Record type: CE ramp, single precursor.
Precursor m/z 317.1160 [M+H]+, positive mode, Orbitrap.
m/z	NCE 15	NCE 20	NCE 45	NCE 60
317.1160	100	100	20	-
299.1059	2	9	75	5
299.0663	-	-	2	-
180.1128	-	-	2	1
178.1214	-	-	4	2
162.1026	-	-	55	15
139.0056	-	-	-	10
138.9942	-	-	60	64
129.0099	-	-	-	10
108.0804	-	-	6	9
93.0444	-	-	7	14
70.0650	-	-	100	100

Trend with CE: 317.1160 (C16H18ClN4O+) dominant early, 70.0650 (C4H8N+) dominant late.
Q: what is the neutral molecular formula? C16H17ClN4O
Q: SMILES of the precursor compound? O=C(NCc1nccc(N2CCCC2)n1)c1cccc(Cl)c1
